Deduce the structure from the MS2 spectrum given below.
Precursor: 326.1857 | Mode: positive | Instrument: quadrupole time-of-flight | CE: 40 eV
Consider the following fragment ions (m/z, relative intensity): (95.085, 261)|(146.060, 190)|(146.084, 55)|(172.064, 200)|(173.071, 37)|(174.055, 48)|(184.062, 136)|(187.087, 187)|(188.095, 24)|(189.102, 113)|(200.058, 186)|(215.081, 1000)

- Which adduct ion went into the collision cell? [M+H-H2O]+
- Formula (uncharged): C19H25N3O3
- Annotated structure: COc1ccc(-n2nc(C(=O)NCC3(O)CCCC3C)cc2C)cc1
- Which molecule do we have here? N-[(1-hydroxy-2-methylcyclopentyl)methyl]-1-(4-methoxyphenyl)-5-methyl-1H-pyrazole-3-carboxamide
